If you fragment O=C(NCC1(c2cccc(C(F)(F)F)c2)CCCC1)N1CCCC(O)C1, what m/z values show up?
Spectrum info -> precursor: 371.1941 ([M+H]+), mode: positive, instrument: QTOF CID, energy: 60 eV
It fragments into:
m/z|norm. int.
67.055|4
82.066|4
84.081|100
102.091|8
109.045|5
159.042|32
165.052|7
185.057|6
